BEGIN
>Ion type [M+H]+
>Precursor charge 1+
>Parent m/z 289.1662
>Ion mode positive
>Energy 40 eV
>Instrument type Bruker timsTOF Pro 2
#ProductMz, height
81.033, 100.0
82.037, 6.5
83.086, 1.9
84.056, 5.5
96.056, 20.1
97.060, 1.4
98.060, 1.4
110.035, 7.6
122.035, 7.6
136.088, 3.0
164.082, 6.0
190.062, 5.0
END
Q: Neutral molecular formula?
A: C15H20N4O2
Q: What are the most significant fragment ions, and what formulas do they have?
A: 164.082 C8H10N3O+; 122.035 C5H4N3O+; 110.035 C4H4N3O+; 96.056 C4H6N3+; 81.033 C5H5O+
Q: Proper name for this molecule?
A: 1-(1-cyclohexyl-1H-pyrazol-5-yl)-3-[(furan-3-yl)methyl]urea
Q: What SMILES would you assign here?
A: O=C(NCc1ccoc1)Nc1ccnn1C1CCCCC1
